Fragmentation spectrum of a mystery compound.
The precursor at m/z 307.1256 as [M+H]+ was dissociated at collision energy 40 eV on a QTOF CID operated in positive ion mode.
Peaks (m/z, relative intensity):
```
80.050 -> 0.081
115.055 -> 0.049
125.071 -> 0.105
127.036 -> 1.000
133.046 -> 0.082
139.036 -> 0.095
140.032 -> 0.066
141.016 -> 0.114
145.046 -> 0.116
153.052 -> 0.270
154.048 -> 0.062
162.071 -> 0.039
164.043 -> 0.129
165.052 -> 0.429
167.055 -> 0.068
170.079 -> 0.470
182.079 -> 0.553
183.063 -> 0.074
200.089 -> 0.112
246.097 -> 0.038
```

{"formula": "C16H16F2N2O2", "rdbe": "9", "groups": "amide; nitrile; benzene ring; aryl fluoride", "smiles": "N#CC1(CC(=O)NC2CCOC2c2ccc(F)c(F)c2)CC1"}
